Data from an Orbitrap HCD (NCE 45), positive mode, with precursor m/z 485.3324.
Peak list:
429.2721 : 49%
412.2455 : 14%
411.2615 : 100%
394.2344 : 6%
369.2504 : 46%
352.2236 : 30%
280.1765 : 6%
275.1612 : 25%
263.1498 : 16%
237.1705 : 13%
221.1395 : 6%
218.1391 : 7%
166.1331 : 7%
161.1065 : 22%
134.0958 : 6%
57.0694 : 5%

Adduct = [M+H]+
Neutral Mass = 484.3274
Formula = C25H40N8O2
Smiles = CC(=O)NC1CC(NC(C)(C)C)CCC1N1CCC(Nc2ncnc3cc(C(C)(C)C)nn23)C1=O
